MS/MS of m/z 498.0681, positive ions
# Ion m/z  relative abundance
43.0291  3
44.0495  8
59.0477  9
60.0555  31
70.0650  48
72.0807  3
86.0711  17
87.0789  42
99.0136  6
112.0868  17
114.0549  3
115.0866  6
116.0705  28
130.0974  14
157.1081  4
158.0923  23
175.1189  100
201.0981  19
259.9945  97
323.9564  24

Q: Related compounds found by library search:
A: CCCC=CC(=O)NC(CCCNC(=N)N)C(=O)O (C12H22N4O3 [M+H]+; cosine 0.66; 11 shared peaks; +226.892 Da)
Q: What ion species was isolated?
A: [M+H]+
Q: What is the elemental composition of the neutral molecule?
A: C17H19N7O5S3
Q: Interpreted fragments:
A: 175.1189 C6H15N4O2+, 87.0789 C3H9N3+, 70.0650 C4H8N+
Q: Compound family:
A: Amino acids, peptides, and analogues
Q: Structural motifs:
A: carboxylic acid, amide, sulfonamide, guanidine, benzene ring, thiophene
Q: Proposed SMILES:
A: NC(N)=NCCCC(NC(=O)c1sccc1NS(=O)(=O)c1cccc2nsnc12)C(=O)O
Q: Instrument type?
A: Orbitrap ID-X
Q: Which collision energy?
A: NCE 45%
